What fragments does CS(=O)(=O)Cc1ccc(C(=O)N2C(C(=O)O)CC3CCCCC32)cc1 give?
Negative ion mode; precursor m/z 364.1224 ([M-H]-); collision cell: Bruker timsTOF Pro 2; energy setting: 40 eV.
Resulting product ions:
<pre>
63.9609   17 = O2S-
78.9845   100 = CH3O2S-
144.0425   7
169.0295   6
240.1361   10
240.1434   16
254.1564   14 = C17H20NO-
</pre>
